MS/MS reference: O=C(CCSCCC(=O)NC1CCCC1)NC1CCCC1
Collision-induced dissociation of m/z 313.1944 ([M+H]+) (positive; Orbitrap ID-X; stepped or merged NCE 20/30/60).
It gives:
55.0176 94 (C3H3O+)
61.0103 8 (C2H5S+)
69.0695 12 (C5H9+)
72.0440 49 (C3H6NO+)
86.0961 45 (C5H12N+)
88.0212 10 (C3H6NS+)
106.0318 5 (C3H8NOS+)
114.0369 7 (C5H8NS+)
140.1067 100 (C8H14NO+)
143.0158 26 (C6H7O2S+)
156.0839 5 (C8H14NS+)
159.0583 5 (C6H11N2OS+)
174.0946 42 (C8H16NOS+)
227.1212 25 (C11H19N2OS+)
228.1053 84 (C11H18NO2S+)
313.1944 98 (C16H29N2O2S+)
